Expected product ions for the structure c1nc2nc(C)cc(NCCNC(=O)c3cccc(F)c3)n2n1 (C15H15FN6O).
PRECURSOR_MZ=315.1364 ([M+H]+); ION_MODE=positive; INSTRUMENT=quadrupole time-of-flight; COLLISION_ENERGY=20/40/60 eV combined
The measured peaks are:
[75.024,2.8]; [95.030,37.6] [C6H4F+]; [108.056,3.9]; [109.052,13.7]; [123.025,68.3] [C7H4FO+]; [150.079,86.8]; [166.067,60.1] [C9H9FNO+]; [176.094,2.1]; [315.137,100.0] [C15H16FN6O+]
CCS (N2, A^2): 175.8
